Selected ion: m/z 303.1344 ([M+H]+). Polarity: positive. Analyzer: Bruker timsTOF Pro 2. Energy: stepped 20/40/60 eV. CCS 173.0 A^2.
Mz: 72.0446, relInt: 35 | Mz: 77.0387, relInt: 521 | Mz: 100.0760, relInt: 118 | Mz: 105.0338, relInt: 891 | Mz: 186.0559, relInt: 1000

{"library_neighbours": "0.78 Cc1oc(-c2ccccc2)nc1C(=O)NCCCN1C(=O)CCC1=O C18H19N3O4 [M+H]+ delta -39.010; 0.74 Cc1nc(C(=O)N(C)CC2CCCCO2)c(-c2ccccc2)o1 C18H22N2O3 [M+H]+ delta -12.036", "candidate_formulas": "C16H18N2O4 (+1.5 ppm), C8H22N4O6S (+3.7 ppm), C11H24F2N2OS2 (-8.9 ppm); 41 CHNOPSFCl formulas within 10 ppm", "formula": "C16H18N2O4", "precursor_ion": "C16H19N2O4+", "fragments": "186.0559 C11H8NO2+, 100.0760 C5H10NO+, 77.0387 C6H5+", "smiles": "Cc1noc(-c2ccccc2)c1C(=O)OCCC(=O)N(C)C"}
